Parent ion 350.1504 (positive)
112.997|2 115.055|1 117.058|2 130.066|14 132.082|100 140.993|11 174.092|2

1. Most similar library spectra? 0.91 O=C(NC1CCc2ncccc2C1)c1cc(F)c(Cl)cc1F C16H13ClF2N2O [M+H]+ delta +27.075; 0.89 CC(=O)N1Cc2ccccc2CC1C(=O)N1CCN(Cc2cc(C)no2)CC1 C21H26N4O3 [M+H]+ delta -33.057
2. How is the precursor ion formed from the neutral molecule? [M+H]+
3. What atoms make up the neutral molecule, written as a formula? C20H19N3O3
4. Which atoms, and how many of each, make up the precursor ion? C20H20N3O3+
5. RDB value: 13
6. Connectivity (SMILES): COc1cccc(-c2noc(C3Cc4ccccc4CN3C(C)=O)n2)c1
7. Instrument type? Bruker timsTOF Pro 2
8. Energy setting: 40 eV
9. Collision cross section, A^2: 183.8
